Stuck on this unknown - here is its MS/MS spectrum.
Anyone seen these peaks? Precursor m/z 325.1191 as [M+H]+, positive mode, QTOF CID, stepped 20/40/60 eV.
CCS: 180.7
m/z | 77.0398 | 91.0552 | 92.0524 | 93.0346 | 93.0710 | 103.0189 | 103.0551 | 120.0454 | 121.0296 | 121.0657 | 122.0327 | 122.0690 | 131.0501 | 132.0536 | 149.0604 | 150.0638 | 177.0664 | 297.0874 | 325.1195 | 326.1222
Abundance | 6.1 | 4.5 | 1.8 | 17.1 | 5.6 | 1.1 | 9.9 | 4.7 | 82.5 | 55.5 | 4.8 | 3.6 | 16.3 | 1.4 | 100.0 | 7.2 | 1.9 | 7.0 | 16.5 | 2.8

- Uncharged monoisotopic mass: 324.1110
- Assign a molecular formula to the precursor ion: C18H17N2O4+
- Key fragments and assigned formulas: 149.0604 C9H9O2+; 131.0501 C9H7O+; 121.0657 C8H9O+; 121.0296 C7H5O2+; 93.0346 C6H5O+
- State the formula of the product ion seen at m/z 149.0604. C9H9O2+
- Which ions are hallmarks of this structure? 77.0398 = phenyl
- What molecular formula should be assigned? C18H16N2O4
- Unsaturation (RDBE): 12
- Putative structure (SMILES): CCOc1ccccc1C(=O)Nc1ccc2c(c1)C(=O)N(C)C2=O
